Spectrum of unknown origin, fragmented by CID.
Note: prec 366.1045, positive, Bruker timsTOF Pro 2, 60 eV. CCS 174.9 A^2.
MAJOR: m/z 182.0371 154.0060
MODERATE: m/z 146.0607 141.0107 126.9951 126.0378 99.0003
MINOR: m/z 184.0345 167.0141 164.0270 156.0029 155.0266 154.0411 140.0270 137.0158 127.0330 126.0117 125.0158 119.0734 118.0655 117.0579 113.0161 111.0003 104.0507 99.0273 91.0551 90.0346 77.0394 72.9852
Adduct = [M+H]+
Formula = C17H20ClN3O2S
Smiles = CCc1cnc(CN(C)C(=O)CN2CCOc3ccc(Cl)cc32)s1
